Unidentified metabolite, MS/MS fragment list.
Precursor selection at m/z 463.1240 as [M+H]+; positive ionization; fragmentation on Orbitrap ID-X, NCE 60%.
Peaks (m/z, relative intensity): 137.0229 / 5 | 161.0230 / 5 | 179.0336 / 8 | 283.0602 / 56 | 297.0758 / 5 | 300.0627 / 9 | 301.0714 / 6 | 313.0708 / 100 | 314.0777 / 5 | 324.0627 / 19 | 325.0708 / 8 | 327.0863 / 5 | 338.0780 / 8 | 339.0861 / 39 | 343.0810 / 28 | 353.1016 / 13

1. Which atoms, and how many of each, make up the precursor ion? C22H23O11+
2. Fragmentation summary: 343.0810 C18H15O7+; 339.0861 C19H15O6+; 338.0780 C19H14O6+; 325.0708 C18H13O6+; 324.0627 C18H12O6+; 313.0708 C17H13O6+; 300.0627 C16H12O6+; 283.0602 C16H11O5+
3. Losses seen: C6H12O6 (a hexose) to 283.0602
4. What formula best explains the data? C22H22O11
5. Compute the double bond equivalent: 12
6. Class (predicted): Phenylpropanoids and polyketides > Flavonoids
7. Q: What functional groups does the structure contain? phenol; alcohol; methoxy; benzene ring
8. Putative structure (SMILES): COc1cc2oc(-c3ccc(O)c(O)c3)cc(=O)c2c(O)c1C1OC(CO)C(O)C(O)C1O
9. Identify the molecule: Swertiajaponin
10. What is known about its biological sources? Swertia japonica, Swertia leducii, Knautia montana, Cephalaria leucantha, among others
